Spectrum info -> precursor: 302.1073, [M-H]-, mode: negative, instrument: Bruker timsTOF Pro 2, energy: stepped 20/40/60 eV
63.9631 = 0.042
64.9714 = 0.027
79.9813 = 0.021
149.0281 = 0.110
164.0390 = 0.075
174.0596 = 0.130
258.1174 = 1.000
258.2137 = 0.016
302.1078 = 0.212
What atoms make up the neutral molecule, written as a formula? C13H21NO5S
What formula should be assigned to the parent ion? C13H20NO5S-
Identify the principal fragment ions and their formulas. 258.1174 C12H20NO3S-, 174.0596 C7H12NO2S-, 164.0390 C5H10NO3S-, 149.0281 C5H9O3S-, 63.9631 O2S-
Present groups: carboxylic acid; methoxy; sulfonamide; pyrrolidine
Propose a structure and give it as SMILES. COCC1(S(=O)(=O)N2CCC3(C(=O)O)CCCC23)CC1
Known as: rac-(3aR,6aS)-1-{[1-(methoxymethyl)cyclopropyl]sulfonyl}-octahydrocyclopenta[b]pyrrole-3a-carboxylic acid
